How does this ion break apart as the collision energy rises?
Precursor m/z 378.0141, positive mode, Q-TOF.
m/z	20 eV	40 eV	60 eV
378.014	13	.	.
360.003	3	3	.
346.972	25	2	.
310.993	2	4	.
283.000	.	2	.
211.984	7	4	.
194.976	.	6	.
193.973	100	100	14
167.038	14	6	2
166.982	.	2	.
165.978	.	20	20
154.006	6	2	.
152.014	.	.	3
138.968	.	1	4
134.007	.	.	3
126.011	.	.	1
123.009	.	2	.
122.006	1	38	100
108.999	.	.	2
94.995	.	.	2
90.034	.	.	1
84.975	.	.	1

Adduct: [M+H]+
Formula: C16H12ClN3O2S2
Smiles: C(=O)(Nc1cc(C(=O)NC)ccc1Cl)c1csc(-c2cccs2)n1
Name: N-[2-chloro-5-(methylcarbamoyl)phenyl]-2-(thiophen-2-yl)-1,3-thiazole-4-carboxamide
